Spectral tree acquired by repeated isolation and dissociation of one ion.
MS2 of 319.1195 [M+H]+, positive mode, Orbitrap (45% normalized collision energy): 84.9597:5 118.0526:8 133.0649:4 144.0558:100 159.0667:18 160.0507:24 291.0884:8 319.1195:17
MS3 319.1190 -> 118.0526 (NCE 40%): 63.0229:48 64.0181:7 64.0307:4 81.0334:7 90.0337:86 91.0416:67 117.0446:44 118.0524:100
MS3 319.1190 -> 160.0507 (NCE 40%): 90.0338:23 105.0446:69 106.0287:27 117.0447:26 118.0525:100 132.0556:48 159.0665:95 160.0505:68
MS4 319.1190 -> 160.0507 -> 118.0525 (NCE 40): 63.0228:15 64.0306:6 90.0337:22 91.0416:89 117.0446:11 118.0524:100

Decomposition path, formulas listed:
C18H15N4O2+ -(C11H9N2O2)-> C7H6N2+
Formula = C18H14N4O2
Smiles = c1ccc2c(c1)C(c1nc(-c3ccc4nc[nH]c4c3)no1)CCO2
